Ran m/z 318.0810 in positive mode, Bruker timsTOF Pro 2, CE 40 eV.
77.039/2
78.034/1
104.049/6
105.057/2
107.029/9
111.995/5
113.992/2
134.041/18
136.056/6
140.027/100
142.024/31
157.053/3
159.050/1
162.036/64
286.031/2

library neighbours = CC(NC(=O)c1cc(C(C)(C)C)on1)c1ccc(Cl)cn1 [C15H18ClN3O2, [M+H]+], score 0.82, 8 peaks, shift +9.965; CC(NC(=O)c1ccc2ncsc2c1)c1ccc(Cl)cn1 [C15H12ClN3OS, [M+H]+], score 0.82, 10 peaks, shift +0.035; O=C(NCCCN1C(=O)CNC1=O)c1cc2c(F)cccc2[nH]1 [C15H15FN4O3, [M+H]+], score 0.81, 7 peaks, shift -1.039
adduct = [M+H]+
candidate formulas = C16H13ClFN3O (+1.9 ppm), C9H10ClF2N9 (+6.8 ppm), C11H19ClF2NO3P (-6.9 ppm), C13H11N5O5 (-7.2 ppm), C12H19Cl2F2NO2 (-7.5 ppm); 56 CHNOPSFCl formulas within 10 ppm
formula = C16H13ClFN3O
groups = amide, benzene ring, pyridine, indole, aryl fluoride, aryl chloride
smiles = [nH]1c(C(=O)NC(C)c2ccc(Cl)cn2)cc2c(F)cccc12
